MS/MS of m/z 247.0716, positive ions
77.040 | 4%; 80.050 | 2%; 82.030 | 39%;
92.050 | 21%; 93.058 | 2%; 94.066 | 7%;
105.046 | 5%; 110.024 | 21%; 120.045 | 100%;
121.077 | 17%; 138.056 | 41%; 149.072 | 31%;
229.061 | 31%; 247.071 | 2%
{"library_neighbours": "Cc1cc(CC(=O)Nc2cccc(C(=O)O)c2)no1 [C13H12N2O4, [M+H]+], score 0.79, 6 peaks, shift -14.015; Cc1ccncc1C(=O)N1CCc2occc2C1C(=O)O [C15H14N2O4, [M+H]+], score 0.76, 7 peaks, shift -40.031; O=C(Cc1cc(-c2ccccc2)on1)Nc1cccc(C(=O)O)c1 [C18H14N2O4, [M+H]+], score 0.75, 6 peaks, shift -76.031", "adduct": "[M+H]+", "neutral_mass": "246.0641", "candidate_formulas": "C12H10N2O4 (+1.1 ppm), C7H10F4N2O3 (+6.4 ppm), C10H7FN6O (-9.0 ppm); 26 CHNOPSFCl formulas within 10 ppm", "formula": "C12H10N2O4", "fragments": "229.061 C12H9N2O3+, 138.056 C7H8NO2+, 120.045 C7H6NO+, 110.024 C5H4NO2+, 94.066 C6H8N+, 92.050 C6H6N+, 82.030 C4H4NO+, 77.040 C6H5+", "smiles": "O=C(Cc1ccon1)Nc1ccc(C(=O)O)cc1", "instrument": "Bruker timsTOF Pro 2", "collision_energy": "20/40/60 eV combined", "ccs": "155.5"}
